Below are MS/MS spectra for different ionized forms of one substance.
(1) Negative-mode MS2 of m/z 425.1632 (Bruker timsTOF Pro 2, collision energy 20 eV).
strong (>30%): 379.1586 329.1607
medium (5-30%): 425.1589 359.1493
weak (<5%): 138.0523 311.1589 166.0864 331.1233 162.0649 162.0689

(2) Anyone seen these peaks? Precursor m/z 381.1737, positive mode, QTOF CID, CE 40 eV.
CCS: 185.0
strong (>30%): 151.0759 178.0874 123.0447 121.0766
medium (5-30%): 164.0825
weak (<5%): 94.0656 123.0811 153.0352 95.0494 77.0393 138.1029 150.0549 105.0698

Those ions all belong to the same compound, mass 380.1650 from 425.1632 as [M+HCOO]-; 380.1664 from 381.1737 as [M+H]+.
formula: C18H22F2N4O3
fragments: from the [M+H]+ precursor, 153.0352 C8H6FO2+, 151.0759 C9H11O2+, 121.0766 C7H9N2+, 94.0656 C6H8N+
smiles: N(Cc1cccc(OCC)c1OC(F)F)C(=O)NC1CCc2[nH]ncc2C1
